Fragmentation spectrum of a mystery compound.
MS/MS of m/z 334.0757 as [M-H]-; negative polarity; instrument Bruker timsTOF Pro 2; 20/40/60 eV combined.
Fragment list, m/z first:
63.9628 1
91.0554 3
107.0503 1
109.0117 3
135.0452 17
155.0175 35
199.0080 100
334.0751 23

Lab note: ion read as [M-H]-, so M = 334.0757 + 1.0073 = 335.0830 Da.
How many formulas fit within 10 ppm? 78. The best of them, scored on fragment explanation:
C14H11F2N5O3 -0.1 ppm, 99%
C16H17NO5S +0.7 ppm, 100%
C14H19F2NO2S2 +1.3 ppm, 100%
C9H17N7O3S2 -1.4 ppm, 100%
C13H18FNO6S -2.7 ppm, 100%
The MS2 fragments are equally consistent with C16H17NO5S and with C9H17N7O3S2; C16H17NO5S is the formula (+0.7 ppm, RDBE 9).
Working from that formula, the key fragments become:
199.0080 C8H7O4S-, loss of C8H9NO
155.0175 C7H7O2S-, loss of C9H9NO3
135.0452 C8H7O2-, loss of C8H9NO3S
Pieces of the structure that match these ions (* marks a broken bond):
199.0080 *S(=O)(=O)c1ccc(C)c(C(=O)O)c1
155.0175 *c1cc(S(*)(=O)=O)ccc1C
135.0452 *c1ccc(C)c(C(=O)O)c1
This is 5-[(5-ethyl-2-hydroxyphenyl)sulfamoyl]-2-methylbenzoic acid (C16H17NO5S): CCc1ccc(O)c(NS(=O)(=O)c2ccc(C)c(C(=O)O)c2)c1
